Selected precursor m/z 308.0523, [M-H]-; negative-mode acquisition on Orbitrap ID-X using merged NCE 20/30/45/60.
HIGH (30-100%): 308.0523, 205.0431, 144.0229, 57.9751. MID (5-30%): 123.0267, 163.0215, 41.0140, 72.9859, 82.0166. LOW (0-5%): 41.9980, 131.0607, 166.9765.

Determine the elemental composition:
C13H15N3O2S2
Can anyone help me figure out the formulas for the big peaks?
163.0215 C9H7OS-, 144.0229 C4H6N3OS-, 123.0267 C7H7S-, 57.9751 CNS-, 41.9980 CNO-
Class-specific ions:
41.9980 = cyanate
Annotated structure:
COCc1nnc(NC(=O)CSc2ccc(C)cc2)s1
